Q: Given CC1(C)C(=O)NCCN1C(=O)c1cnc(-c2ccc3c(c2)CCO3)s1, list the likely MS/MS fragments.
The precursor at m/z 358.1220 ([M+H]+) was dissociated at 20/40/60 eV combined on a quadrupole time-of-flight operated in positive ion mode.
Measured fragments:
(358.122 100), (230.028 19), (204.048 23), (202.033 42), (189.025 9), (158.061 3), (146.060 5), (145.053 9)
